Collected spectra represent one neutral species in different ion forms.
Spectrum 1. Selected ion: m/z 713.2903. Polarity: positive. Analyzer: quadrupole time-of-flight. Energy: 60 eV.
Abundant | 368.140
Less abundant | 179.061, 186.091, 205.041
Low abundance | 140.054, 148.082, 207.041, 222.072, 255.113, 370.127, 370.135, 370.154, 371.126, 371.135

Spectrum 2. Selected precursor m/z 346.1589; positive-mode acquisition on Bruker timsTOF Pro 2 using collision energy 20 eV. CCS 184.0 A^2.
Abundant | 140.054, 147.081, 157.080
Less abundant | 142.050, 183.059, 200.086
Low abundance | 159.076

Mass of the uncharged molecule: 345.1505 from 713.2903 as [2M+Na]+; 345.1516 from 346.1589 as [M+H]+.
1. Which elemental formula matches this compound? C18H23N3O2S
2. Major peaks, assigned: from the [2M+Na]+ precursor, 368.140 C18H23N3NaO2S+; 205.041 C8H10N2NaOS+; 179.061 C7H12N2NaS+
3. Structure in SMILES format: CCc1cnc(C(C)NC(=O)NC2CCc3c(OC)cccc32)s1
